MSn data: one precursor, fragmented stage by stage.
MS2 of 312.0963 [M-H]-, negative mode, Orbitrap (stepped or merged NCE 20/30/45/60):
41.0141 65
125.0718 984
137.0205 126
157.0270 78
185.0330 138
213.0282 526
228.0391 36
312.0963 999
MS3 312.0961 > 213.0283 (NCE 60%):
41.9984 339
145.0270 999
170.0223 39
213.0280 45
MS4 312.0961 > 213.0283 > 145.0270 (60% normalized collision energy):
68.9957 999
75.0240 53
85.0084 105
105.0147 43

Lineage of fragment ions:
C14H13F3N3O2- -(C5H9NO)-> C9H4F3N2O- -(C2N2O)-> C7H4F3-
Question: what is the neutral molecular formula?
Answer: C14H14F3N3O2
Question: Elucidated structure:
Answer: CCCCC(=O)Nc1nnc(-c2ccc(C(F)(F)F)cc2)o1
